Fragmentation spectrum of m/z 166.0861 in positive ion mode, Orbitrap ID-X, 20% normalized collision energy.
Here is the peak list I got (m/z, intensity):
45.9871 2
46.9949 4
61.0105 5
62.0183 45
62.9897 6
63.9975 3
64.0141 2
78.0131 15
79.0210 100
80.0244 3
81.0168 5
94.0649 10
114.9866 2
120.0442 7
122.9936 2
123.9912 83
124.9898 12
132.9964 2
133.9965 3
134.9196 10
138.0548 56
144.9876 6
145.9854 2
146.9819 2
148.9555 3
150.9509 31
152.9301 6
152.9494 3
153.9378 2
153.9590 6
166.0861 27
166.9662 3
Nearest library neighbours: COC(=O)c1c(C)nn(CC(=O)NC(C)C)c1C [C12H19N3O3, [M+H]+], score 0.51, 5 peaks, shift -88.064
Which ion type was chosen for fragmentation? [M+H]+
How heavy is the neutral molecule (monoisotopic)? 165.0790
Possible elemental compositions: C9H11NO2 (-0.9 ppm), C4H12ClN5 (+4.2 ppm)
Best-fit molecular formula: C9H11NO2
Any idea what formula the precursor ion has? C9H12NO2+
Identify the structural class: Benzene and substituted derivatives / Benzoic acids and derivatives
Canonical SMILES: c1(C(=O)OCC)ccc(N)cc1
Can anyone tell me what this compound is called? benzocaine
